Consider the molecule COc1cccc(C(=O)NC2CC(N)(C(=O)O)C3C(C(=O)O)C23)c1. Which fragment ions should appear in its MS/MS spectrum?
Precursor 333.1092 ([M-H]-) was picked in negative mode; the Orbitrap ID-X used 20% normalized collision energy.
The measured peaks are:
strong (>30%): 138.056 [C7H8NO2-] 289.118 [C15H17N2O4-] 333.108 [C16H17N2O6-]
medium (5-30%): 150.055 [C8H8NO2-] 271.108 [C15H15N2O3-]
